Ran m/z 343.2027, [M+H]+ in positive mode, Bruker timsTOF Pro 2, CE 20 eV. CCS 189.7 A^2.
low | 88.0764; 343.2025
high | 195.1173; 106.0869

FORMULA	C20H26N2O3
FRAGMENTS	195.1173 C15H15+, 106.0869 C4H12NO2+
SMILES	COCC(O)CNC(=O)NC(c1cccc(C)c1)c1cccc(C)c1
